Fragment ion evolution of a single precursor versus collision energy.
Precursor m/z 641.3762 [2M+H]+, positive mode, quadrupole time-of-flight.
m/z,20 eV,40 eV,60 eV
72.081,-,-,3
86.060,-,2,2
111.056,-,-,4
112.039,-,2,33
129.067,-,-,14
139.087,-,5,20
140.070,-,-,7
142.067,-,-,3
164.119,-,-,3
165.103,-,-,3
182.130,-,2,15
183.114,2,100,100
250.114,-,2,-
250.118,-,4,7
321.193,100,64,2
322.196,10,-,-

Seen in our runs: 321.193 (C16H25N4O3+) tops the low-energy scan, 183.114 (C9H15N2O2+) tops the high-energy scan.
Fragments: 321.193 C16H25N4O3+; 183.114 C9H15N2O2+; 182.130 C9H16N3O+; 139.087 C7H11N2O+; 129.067 C5H9N2O2+; 112.039 C5H6NO2+
Formula: C16H24N4O3
Smiles: C1COCC(c2c(C)n[nH]c2C)N1C(=O)CC(=O)NCC1CC1
